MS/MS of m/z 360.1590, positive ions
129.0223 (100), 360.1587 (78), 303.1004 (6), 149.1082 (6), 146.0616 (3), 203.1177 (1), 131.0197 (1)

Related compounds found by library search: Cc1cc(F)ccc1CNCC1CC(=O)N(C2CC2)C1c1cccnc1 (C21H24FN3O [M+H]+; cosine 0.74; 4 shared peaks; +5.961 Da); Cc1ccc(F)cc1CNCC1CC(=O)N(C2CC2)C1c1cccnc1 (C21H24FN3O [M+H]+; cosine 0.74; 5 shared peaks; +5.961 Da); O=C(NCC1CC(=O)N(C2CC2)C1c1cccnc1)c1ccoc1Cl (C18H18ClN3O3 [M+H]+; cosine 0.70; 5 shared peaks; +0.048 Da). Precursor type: [M+H]+. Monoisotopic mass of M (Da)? 359.1513. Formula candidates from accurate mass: C18H22ClN5O (+1.2 ppm), C14H23FN5O3P (-1.5 ppm), C14H27ClFNO6 (+1.8 ppm), C13H27FNO7P (+2.2 ppm), C10H26ClN7O3S (+3.0 ppm); 67 CHNOPSFCl formulas within 10 ppm. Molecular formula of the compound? C18H22ClN5O. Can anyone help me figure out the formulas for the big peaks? 303.1004 C15H16ClN4O+; 149.1082 C9H13N2+; 146.0616 C9H8NO+; 129.0223 C5H6ClN2+. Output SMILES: Cn1ncc(Cl)c1CNCC1CC(=O)N(C2CC2)C1c1cccnc1. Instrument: Bruker timsTOF Pro 2. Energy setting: 20 eV. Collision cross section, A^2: 182.0.
